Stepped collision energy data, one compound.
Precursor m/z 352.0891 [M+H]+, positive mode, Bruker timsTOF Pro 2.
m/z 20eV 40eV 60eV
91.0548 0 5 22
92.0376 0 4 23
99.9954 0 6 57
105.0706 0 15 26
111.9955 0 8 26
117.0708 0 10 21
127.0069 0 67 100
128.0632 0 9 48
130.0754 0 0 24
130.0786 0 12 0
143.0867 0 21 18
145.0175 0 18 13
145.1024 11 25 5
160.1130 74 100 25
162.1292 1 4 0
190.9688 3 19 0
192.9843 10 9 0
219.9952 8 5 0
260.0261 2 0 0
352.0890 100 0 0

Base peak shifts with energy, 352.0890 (C16H19ClN3O2S+) first, then 127.0069 (C5H4ClN2+) at the top of the ramp.
Fragment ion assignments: 190.9688 C5H4ClN2O2S+; 160.1130 C11H14N+; 145.1024 C11H13+; 143.0867 C11H11+; 130.0786 C10H10+; 128.0632 C10H8+; 127.0069 C5H4ClN2+; 117.0708 C9H9+. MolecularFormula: C16H18ClN3O2S. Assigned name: 5-chloro-3-{[3-(2-methylphenyl)pyrrolidin-1-yl]sulfonyl}pyridin-2-amine. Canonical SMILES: Cc1ccccc1C1CCN(S(=O)(=O)c2cc(Cl)cnc2N)C1.
